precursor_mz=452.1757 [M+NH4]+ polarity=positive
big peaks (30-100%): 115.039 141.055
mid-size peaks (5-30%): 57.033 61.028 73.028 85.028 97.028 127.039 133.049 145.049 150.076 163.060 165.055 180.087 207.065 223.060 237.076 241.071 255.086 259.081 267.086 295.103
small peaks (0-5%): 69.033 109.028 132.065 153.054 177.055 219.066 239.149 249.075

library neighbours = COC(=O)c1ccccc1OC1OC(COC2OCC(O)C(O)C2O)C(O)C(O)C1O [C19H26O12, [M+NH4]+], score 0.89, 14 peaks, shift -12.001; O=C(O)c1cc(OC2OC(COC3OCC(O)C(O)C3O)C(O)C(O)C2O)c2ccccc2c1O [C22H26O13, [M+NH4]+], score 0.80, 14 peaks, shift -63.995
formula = C18H26O12
fragments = 237.076 C12H13O5+, 145.049 C6H9O4+, 141.055 C7H9O3+, 133.049 C5H9O4+, 127.039 C6H7O3+, 115.039 C5H7O3+, 97.028 C5H5O2+, 73.028 C3H5O2+
smiles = OC1COC(OCC2OC(Oc3ccc(O)c(OC)c3)C(O)C(O)C2O)C(O)C1O
name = 2-(4-Hydroxy-3-methoxyphenoxy)-6-[(3,4,5-trihydroxyoxan-2-yl)oxymethyl]oxane-3,4,5-triol
reported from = Atractylodes lancea, Atractylodes japonica
instrument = Orbitrap ID-X
collision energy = 20% (normalized)
